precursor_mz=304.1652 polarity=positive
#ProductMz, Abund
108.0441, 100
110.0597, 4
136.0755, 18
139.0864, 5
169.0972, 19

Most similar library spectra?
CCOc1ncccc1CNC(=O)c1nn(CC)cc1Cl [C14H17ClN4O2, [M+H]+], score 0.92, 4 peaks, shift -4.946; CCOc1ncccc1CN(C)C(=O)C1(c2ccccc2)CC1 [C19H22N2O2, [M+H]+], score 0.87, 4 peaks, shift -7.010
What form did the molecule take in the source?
[M+H]+
Top-ranked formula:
C16H21N3O3
What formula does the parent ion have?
C16H22N3O3+
What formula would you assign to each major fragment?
169.0972 C8H13N2O2+, 139.0864 C7H11N2O+, 136.0755 C8H10NO+, 110.0597 C6H8NO+, 108.0441 C6H6NO+
Structural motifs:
amide, pyridine
Give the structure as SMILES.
CCOc1ncccc1CN(C)C(=O)Cc1c(C)noc1C
What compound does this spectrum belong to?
2-(3,5-DIMETHYL-1,2-OXAZOL-4-YL)-N-[(2-ETHOXYPYRIDIN-3-YL)METHYL]-N-METHYLACETAMIDE
Instrument:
Orbitrap ID-X
Collision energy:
NCE 30%
